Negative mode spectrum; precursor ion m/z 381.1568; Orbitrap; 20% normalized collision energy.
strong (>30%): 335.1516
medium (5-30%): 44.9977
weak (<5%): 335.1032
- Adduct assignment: [M+HCOO]-
- Determine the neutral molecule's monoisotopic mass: 336.1586
- Suggest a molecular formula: C19H20N4O2
- What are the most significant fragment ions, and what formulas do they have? 335.1516 C19H19N4O2-
- Which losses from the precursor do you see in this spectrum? CH2O2 (formic acid from the adduct) to 335.1516
- Translate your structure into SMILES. CC(C)n1ncc2cc(C(=O)N3CCc4ccc(O)cc4C3)cnc21
